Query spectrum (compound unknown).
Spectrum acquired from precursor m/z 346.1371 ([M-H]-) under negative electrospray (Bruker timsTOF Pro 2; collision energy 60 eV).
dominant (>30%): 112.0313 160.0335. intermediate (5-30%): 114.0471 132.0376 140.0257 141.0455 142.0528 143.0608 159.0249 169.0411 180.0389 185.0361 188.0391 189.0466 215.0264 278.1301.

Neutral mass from [M-H]-: 346.1371 + 1.0073 = 347.1444 Da.
The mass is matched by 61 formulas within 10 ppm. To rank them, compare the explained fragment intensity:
C18H19F2N3O2 -0.5 ppm, 100%
C21H18FN3O +2.8 ppm, 98%
C11H16F3N9O +4.0 ppm, 94%
C11H19F2N9S -2.4 ppm, 93%
m/z 185.0361: C10H5N2O2- (C18H19F2N3O2); unassigned (C21H18FN3O).
Top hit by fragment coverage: C18H19F2N3O2 [-0.5 ppm, RDBE 10]
Reading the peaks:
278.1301 C17H16N3O-, loss of CH2F2O
215.0264 C11H4FN2O2-, loss of C7H14FN
189.0466 C10H6FN2O-, loss of C8H12FNO
188.0391 C10H5FN2O-, loss of C8H13FNO
143.0608 C9H7N2-, loss of C9H11F2NO2
142.0528 C9H6N2-, loss of C9H12F2NO2
141.0455 C9H5N2-, loss of C9H13F2NO2
Annotation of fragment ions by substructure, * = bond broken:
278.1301 *c1cccc(-c2n[nH]cc2C(=O)N2CCCC3(CC3)C2)c1
143.0608 *c1cccc(-c2n[nH]cc2*)c1
142.0528 *c1cccc(-c2n[nH]cc2*)c1
141.0455 *c1cccc(-c2n[nH]cc2*)c1
Final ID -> O=C(c1c[nH]nc1-c1cccc(OC(F)F)c1)N1CCCC2(CC2)C1 | C18H19F2N3O2
